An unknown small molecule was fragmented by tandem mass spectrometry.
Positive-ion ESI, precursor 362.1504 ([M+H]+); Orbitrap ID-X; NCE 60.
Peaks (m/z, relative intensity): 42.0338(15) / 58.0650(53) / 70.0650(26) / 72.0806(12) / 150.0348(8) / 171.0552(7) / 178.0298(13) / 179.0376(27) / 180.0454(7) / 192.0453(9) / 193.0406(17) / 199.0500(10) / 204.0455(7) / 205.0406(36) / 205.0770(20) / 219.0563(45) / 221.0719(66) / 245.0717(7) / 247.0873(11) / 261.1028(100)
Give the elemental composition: C18H20FN3O4. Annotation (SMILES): CC1COc2c(N3CCN(C)CC3)c(F)cc3c(=O)c(C(=O)O)cn1c23. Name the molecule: Levofloxacin.
